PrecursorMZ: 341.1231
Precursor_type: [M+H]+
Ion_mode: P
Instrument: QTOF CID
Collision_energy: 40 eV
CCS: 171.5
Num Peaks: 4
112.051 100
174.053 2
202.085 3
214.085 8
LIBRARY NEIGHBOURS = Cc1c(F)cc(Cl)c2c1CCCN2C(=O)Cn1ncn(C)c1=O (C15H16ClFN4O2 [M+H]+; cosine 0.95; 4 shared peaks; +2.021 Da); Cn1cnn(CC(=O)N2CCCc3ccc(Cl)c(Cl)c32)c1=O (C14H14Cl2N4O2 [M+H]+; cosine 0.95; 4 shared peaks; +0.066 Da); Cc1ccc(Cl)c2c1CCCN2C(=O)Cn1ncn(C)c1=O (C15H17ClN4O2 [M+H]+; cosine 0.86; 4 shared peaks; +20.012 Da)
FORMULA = C15H15F3N4O2
FRAGMENTS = 214.085 C11H11F3N+; 202.085 C10H11F3N+
SMILES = Cn1cnn(CC(=O)N2CCCc3c2cccc3C(F)(F)F)c1=O
